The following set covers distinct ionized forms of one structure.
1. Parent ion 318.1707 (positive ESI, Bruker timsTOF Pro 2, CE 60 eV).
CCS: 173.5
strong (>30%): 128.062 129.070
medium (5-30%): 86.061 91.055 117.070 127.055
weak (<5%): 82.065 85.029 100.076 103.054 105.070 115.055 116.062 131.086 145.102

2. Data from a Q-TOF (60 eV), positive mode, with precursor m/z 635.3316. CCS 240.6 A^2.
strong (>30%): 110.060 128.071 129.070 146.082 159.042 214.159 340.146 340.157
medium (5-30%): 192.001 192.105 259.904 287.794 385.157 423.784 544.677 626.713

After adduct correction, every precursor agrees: 317.1634 from 318.1707 as [M+H]+, 317.1622 from 635.3316 as [2M+H]+.
Q: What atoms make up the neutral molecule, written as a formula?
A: C18H23NO4
Q: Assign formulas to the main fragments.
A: from the [M+H]+ precursor, 129.070 C10H9+; 128.062 C10H8+; 127.055 C10H7+; 91.055 C7H7+; 86.061 C4H8NO+
Q: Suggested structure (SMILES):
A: O=C(O)CC1CN(C(=O)CC2CCc3ccccc3C2)CCO1
